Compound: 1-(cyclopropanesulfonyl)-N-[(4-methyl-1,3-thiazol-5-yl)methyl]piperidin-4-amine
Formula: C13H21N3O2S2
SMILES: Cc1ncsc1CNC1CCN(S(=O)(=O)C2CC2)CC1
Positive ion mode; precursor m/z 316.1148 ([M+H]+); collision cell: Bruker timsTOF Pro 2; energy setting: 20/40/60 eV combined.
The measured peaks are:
strong (>30%): 112.022 [C5H6NS+]
medium (5-30%): 85.011 114.018 316.115 [C13H22N3O2S2+]
weak (<5%): 100.022 [C4H6NS+] 205.101 [C8H17N2O2S+]
Ion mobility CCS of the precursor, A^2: 169.3
